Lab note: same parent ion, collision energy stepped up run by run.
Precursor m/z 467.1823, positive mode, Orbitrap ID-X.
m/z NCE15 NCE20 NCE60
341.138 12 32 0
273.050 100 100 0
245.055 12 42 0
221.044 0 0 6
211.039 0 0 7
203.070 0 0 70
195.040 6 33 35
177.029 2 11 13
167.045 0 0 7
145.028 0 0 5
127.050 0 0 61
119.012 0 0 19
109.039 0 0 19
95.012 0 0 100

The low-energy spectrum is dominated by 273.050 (C13H9N2O5+), the high-energy spectrum by 95.012 (C5H3O2+).
Fragmented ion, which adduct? [M+H]+. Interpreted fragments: 341.138 C20H21O5+, 273.050 C13H9N2O5+, 245.055 C12H9N2O4+, 195.040 C8H7N2O4+, 177.029 C8H5N2O3+, 127.050 C5H7N2O2+, 119.012 C7H3O2+, 109.039 C5H5N2O+. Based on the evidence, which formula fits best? C25H26N2O7. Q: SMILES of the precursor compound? COc1cc(C2C(C(=O)c3ccco3)=C(O)C(=O)N2c2cc(C)on2)ccc1OCCC(C)C.
